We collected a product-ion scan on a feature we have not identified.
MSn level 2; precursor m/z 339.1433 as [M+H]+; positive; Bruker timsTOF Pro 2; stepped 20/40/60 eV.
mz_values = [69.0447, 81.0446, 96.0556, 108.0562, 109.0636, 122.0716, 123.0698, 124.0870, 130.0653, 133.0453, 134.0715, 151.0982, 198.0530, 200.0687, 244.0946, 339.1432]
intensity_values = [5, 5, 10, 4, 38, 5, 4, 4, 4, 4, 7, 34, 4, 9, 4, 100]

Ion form [M+H]+; neutral M computed as 339.1433 - 1.0073 = 338.1360.
56 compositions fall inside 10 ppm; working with C16H17F3N4O (+1.7 ppm; RDBE 9).
Assign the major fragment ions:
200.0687 C10H9F3N+, loss of C6H9N3O
151.0982 C7H11N4+, loss of C9H7F3O
134.0715 C7H8N3+, loss of C9H10F3NO
122.0716 C6H8N3+, loss of C10H10F3NO
108.0562 C5H6N3+, loss of C11H12F3NO
96.0556 C4H6N3+, loss of C12H12F3NO
81.0446 C4H5N2+, loss of C12H13F3N2O
Likely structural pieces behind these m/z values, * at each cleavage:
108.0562 *Cc1nccc(N)n1
96.0556 *c1nccc(N)n1
81.0446 *c1ccnc(*)n1
Pretty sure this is 2-({2-[4-(trifluoromethyl)phenyl]morpholin-4-yl}methyl)pyrimidin-4-amine, C16H17F3N4O, SMILES Nc1ccnc(CN2CCOC(c3ccc(C(F)(F)F)cc3)C2)n1.
